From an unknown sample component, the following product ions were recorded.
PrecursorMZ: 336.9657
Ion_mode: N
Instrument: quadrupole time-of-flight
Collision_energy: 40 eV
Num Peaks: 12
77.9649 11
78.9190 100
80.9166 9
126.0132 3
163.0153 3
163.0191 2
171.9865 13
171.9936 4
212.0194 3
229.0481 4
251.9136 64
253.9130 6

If [M-H]- is correct, the neutral compound is 336.9657 + 1.0073 = 337.9730 Da.
The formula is C10H12BrFN2O3S (-1.9 ppm, RDBE 5).
Observed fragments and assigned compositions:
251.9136 C6H4BrFNO2S-, loss of C4H7NO
78.9190 Br-, loss of C10H11FN2O3S; bromide
77.9649 NO2S-, loss of C10H11BrFNO
Observed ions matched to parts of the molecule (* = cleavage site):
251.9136 *NS(=O)(=O)c1ccc(F)cc1Br
77.9649 *NS(*)(=O)=O
Taken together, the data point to 2-(2-bromo-4-fluorobenzenesulfonamido)-2-methylpropanamide (C10H12BrFN2O3S; CC(C)(NS(=O)(=O)c1ccc(F)cc1Br)C(N)=O).
